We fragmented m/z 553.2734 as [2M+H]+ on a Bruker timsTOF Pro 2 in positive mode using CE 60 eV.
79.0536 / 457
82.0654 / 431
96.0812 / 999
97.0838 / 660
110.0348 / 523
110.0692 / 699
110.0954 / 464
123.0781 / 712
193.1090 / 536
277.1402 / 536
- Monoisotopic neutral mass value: 276.1335
- Formula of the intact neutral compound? C12H16N6O2
- Peak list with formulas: 277.1402 C12H17N6O2+, 193.1090 C9H13N4O+, 96.0812 C6H10N+
- Functional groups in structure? amide, pyrazole
- Structure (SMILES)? Cn1nncc1C(=O)NC1CCCC1Oc1cn[nH]c1
